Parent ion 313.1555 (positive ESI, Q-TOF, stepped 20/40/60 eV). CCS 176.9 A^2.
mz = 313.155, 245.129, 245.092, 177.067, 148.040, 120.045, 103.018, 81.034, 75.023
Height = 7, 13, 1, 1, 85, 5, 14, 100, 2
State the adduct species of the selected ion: [M+H]+
Elemental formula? C18H20N2O3
Looking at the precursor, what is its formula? C18H21N2O3+
Which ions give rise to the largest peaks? 148.040 C8H6NO2+; 103.018 C7H3O+; 81.034 C5H5O+
List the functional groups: amide, benzene ring, furan
Proposed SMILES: NC(=O)c1ccc(C(=O)N(Cc2ccco2)C2CCCC2)cc1
